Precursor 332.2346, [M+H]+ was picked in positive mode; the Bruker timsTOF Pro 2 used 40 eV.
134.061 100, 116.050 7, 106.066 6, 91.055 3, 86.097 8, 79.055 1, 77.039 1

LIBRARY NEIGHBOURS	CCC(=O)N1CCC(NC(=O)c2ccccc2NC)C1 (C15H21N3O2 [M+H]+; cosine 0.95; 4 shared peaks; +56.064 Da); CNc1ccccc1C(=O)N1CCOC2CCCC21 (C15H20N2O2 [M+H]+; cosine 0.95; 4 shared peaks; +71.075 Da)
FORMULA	C19H29N3O2
FRAGMENTS	134.061 C8H8NO+; 116.050 C8H6N+; 86.097 C5H12N+
SMILES	CNc1ccccc1C(=O)NCC1(N2CCCCC2)CCOCC1
